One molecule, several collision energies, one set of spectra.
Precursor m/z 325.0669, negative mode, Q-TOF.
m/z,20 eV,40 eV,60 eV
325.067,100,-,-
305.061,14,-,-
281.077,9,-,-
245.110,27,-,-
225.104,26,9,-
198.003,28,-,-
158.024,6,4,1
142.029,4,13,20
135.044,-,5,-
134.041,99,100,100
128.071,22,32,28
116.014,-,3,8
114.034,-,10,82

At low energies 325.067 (C14H14FN2O4S-) dominates the spectrum; 134.041 (C8H5FN-) does so at high energies.
Question: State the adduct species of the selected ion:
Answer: [M-H]-
Question: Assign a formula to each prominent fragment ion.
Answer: 305.061 C14H13N2O4S-; 198.003 C8H5FNO2S-; 134.041 C8H5FN-; 128.071 C6H10NO2-; 114.034 C8H4N-
Question: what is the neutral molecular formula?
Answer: C14H15FN2O4S
Question: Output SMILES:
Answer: CC1(C(=O)O)CCCN1S(=O)(=O)Cc1cc(C#N)ccc1F
